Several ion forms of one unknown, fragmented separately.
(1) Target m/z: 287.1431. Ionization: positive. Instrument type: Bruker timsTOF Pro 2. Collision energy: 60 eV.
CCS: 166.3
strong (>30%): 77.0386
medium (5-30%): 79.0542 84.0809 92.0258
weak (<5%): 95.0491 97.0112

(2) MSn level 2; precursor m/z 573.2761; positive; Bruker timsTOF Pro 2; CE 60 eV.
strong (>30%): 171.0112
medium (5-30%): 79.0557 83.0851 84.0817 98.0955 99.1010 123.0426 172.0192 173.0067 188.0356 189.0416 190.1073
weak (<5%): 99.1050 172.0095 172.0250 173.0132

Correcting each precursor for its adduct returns 286.1358 from 287.1431 as [M+H]+; 286.1344 from 573.2761 as [2M+H]+.
1. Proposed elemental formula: C13H22N2O3S
2. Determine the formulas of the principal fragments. from the [M+H]+ precursor, 95.0491 C6H7O+, 92.0258 C6H4O+, 84.0809 C5H10N+, 79.0542 C6H7+, 77.0386 C6H5+
3. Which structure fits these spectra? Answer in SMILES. CCC(N)(CC)CNS(=O)(=O)c1ccccc1OC
